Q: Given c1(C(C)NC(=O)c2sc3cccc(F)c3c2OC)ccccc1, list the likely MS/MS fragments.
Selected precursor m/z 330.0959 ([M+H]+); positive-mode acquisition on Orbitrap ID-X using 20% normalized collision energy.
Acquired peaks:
mass/charge,Int.
105.0701,49
209.0079,47
226.0345,100
330.0972,11
